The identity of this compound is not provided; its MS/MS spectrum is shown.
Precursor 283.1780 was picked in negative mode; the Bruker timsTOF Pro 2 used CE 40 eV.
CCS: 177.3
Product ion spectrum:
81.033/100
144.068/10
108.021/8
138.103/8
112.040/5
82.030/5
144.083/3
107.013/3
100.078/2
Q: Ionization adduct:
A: [M-H]-
Q: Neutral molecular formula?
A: C13H24N4O3
Q: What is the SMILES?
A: COCCC(CO)NC(=O)Nc1cnn(C(C)(C)C)c1
